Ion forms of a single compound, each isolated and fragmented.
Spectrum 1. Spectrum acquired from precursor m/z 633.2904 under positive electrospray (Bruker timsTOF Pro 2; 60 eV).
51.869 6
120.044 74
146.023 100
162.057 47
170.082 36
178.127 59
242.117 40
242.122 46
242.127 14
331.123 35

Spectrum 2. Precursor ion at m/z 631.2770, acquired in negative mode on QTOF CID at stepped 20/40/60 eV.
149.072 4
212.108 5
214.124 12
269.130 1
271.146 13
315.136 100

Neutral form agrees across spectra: 316.1416 from 633.2904 as [2M+H]+; 316.1421 from 631.2770 as [2M-H]-.
What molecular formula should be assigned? C17H20N2O4. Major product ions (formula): from the [2M-H]- precursor, 315.136 C17H19N2O4-; 271.146 C16H19N2O2-; 214.124 C14H16NO-; 212.108 C14H14NO-; 149.072 C8H9N2O-. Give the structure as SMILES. C1CC=C(CC(=O)Nc2ccc(C(=O)NCC(=O)O)cc2)CC1.
